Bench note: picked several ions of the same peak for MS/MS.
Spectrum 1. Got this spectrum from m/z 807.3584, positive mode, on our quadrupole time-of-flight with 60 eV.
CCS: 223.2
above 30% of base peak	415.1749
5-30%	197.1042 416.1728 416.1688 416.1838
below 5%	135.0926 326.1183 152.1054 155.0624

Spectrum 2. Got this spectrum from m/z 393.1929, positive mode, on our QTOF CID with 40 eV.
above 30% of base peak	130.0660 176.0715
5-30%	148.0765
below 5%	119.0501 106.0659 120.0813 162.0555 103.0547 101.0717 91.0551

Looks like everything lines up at 392.1846 from 807.3584 as [2M+Na]+, 392.1856 from 393.1929 as [M+H]+ neutral.
formula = C22H24N4O3
fragments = from the [M+H]+ precursor, 176.0715 C10H10NO2+; 148.0765 C9H10NO+; 130.0660 C9H8N+; 119.0501 C8H7O+; 106.0659 C7H8N+
smiles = CCN(Cc1ccc2[nH]ccc2c1)C(=O)NC(C)c1ccc2c(c1)NC(=O)CO2
name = 3-ethyl-3-[(1H-indol-5-yl)methyl]-1-[1-(3-oxo-3,4-dihydro-2H-1,4-benzoxazin-6-yl)ethyl]urea
